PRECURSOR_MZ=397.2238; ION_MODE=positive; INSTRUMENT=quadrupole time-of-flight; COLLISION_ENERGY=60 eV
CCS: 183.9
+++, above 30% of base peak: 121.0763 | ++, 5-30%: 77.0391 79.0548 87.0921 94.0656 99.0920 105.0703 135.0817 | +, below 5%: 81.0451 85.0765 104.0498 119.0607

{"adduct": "[M+H]+", "formula": "C22H28N4O3", "precursor_ion": "C22H29N4O3+", "fragments": "121.0763 C7H9N2+; 105.0703 C8H9+; 94.0656 C6H8N+", "smiles": "Cc1cc(C)cc(OCC(=O)N2CCN(C(=O)C3CCc4[nH]ncc4C3)CC2)c1"}
